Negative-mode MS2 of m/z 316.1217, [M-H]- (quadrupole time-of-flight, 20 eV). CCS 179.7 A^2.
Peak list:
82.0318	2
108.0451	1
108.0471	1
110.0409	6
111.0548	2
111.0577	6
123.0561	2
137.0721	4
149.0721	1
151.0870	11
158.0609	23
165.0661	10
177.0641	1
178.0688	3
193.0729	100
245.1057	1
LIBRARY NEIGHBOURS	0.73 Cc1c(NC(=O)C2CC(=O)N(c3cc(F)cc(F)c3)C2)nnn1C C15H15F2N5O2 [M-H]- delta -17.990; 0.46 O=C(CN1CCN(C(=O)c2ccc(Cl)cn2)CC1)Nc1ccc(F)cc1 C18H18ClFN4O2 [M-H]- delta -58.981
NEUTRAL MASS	317.1288
FORMULA	C15H16FN5O2
FRAGMENTS	193.0729 C8H9N4O2-, 158.0609 C10H8NO-, 110.0409 C6H5FN-
GROUPS	amide, lactam, benzene ring, aryl fluoride
SMILES	Cc1c(NC(=O)C2CC(=O)N(c3ccccc3F)C2)nnn1C
